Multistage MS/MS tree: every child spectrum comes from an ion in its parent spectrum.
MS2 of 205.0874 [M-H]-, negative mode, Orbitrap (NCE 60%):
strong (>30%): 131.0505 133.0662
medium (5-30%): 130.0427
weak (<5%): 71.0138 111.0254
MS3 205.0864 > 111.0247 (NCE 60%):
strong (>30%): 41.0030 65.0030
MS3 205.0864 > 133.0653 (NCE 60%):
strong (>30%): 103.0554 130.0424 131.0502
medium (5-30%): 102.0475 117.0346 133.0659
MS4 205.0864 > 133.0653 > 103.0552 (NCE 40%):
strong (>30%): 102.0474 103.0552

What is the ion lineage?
C12H13O3- -(C3H10O3)-> C9H3-
C12H13O3- -(C3H4O2)-> C9H9O- -(CH2O)-> C8H7-
Q: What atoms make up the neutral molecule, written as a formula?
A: C12H14O3
Q: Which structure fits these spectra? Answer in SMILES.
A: CC(Oc1ccc2c(c1)CCC2)C(=O)O
